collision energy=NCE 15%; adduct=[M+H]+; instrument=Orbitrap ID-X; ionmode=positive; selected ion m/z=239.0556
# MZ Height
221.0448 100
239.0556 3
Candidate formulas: C12H14OS2 (-1.2 ppm), C7H6F4N4O (+2.3 ppm), C8H11FO7 (-2.3 ppm), C11H10O6 (+2.5 ppm), C12H6N4O2 (-3.2 ppm); 9 CHNOPSFCl formulas within 5 ppm
What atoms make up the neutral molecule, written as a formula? C11H10O6
Sum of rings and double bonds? 7
State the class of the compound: Benzene and substituted derivatives / Benzoic acids and derivatives
Report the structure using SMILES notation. O=C1OCCc2cc(OC)c(C(=O)O)c(O)c21
Identity: 8-Hydroxy-6-methoxy-1-oxo-3,4-dihydroisochromene-7-carboxylic acid
